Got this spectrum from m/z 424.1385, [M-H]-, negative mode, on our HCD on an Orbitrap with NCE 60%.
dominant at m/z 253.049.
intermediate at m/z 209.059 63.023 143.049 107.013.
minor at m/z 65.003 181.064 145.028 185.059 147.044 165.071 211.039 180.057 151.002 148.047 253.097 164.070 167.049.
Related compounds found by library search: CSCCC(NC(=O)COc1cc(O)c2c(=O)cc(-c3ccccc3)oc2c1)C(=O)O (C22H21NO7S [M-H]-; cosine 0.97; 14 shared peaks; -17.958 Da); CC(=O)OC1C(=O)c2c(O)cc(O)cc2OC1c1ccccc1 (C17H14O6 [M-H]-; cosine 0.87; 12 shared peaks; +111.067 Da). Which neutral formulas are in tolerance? C24H24FNO3S (-0.7 ppm), C13H29F2N3O6S2 (-1.9 ppm), C23H23NO7 (-3.9 ppm); 84 CHNOPSFCl formulas within 5 ppm. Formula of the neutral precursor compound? C23H23NO7. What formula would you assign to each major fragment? 253.049 C15H9O4-; 209.059 C14H9O2-; 63.023 C5H3-. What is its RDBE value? 13. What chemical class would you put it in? Flavones. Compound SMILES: CC(C)CC(NC(=O)COc1cc(O)c2c(=O)cc(-c3ccccc3)oc2c1)C(=O)O.
